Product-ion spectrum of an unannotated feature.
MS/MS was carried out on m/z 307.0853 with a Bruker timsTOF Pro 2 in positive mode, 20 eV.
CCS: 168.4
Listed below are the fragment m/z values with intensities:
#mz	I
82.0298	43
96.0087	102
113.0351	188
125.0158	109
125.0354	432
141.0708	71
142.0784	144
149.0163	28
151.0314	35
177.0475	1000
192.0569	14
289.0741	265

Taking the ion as [M+H]+, the neutral mass is 307.0853 - 1.0073 = 306.0780 Da.
Accurate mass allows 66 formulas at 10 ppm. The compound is C15H15ClN2O3 (+3.0 ppm, 9 rings plus double bonds).
Given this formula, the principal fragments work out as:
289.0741 C15H14ClN2O2+, loss of water (H2O)
177.0475 C11H10Cl+, loss of C4H6N2O3
142.0784 C11H10+, loss of C4H6ClN2O3
125.0354 C5H5N2O2+, loss of C10H11ClO
125.0158 C7H6Cl+, loss of C8H10N2O3; chlorobenzyl
113.0351 C4H5N2O2+, loss of C11H11ClO
96.0087 C4H2NO2+, loss of C11H14ClNO
Substructures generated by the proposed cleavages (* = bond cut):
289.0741 *C1(Cc2cccc(Cl)c2)CCN(C(=O)c2ccon2)C1
125.0158 *Cc1cccc(Cl)c1
113.0351 *N(*)C(=O)c1ccon1
96.0087 *C(=O)c1ccon1
Pretty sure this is O=C(c1ccon1)N1CCC(O)(Cc2cccc(Cl)c2)C1 - formula checks out as C15H15ClN2O3.
